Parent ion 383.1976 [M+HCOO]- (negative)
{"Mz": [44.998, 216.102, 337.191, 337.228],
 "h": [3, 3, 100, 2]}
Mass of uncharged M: 338.1994. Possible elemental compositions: C21H26N2O2 (-0.1 ppm), C12H28FN6O2P (-0.4 ppm), C13H28ClFN6O (-0.9 ppm), C11H24F2N8O2 (+1.1 ppm), C15H32Cl2N4 (-3.0 ppm); 14 CHNOPSFCl formulas within 5 ppm. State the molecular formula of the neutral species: C21H26N2O2. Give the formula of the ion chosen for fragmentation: C22H27N2O4-. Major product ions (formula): 337.191 C21H25N2O2-. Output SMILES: Cc1ccc(NC(=O)CCCC(=O)Nc2ccc(C)c(C)c2)cc1C. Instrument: Orbitrap ID-X. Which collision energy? NCE 15.
